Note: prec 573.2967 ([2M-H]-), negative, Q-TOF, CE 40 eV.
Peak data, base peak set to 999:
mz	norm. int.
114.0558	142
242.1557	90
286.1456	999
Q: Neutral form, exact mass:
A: 287.1521
Q: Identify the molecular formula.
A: C17H21NO3
Q: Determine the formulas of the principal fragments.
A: 286.1456 C17H20NO3-; 242.1557 C16H20NO-; 114.0558 C5H8NO2-
Q: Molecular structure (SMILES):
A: O=C(O)C1CCN(C(=O)CC2CCc3ccccc3C2)C1
Q: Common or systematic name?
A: 1-[2-(1,2,3,4-tetrahydronaphthalen-2-yl)acetyl]pyrrolidine-3-carboxylic acid
